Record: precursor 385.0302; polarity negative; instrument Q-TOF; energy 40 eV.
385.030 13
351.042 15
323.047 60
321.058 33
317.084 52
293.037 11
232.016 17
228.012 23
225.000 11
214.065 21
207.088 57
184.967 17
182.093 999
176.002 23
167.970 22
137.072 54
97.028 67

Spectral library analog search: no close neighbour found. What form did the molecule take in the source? [M-H]-. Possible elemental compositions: C11H11N6O8P (-0.3 ppm), C15H16Cl2N4O2S (+1.0 ppm), C11H8F6N6OS (-2.5 ppm), C9H11F5N2O9 (-2.6 ppm), C17H14Cl2F2N2O2 (-6.6 ppm); 227 CHNOPSFCl formulas within 10 ppm. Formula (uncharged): C15H16Cl2N4O2S. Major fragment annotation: 137.072 C7H9N2O-. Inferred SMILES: NC(C(=O)Nc1nnc(-c2c(Cl)cccc2Cl)s1)C1CCOCC1. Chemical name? 2-amino-N-[5-(2,6-dichlorophenyl)-1,3,4-thiadiazol-2-yl]-2-(oxan-4-yl)acetamide.
